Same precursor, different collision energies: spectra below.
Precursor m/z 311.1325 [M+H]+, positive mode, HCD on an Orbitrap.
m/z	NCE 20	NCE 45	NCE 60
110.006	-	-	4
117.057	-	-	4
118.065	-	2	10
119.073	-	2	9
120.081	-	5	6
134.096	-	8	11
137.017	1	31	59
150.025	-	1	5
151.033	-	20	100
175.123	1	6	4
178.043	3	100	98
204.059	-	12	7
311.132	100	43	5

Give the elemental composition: C17H18N4S
Enter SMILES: Cc1cccc(N2CCN(c3ncnc4ccsc34)CC2)c1
Proposed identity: 1-(3-methylphenyl)-4-{thieno[3,2-d]pyrimidin-4-yl}piperazine
